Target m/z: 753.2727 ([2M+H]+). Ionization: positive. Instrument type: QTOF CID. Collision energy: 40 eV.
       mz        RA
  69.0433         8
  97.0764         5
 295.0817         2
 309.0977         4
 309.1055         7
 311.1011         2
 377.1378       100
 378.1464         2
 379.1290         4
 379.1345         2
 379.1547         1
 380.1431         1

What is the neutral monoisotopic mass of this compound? 376.1318
Molecular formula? C16H20N6O3S
Precursor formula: C32H41N12O6S2+
Report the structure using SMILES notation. CCc1noc2ncc(S(=O)(=O)N3CCN(C)C(c4ncc[nH]4)C3)cc12
Putative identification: 4-({3-ethyl-[1,2]oxazolo[5,4-b]pyridin-5-yl}sulfonyl)-2-(1H-imidazol-2-yl)-1-methylpiperazine
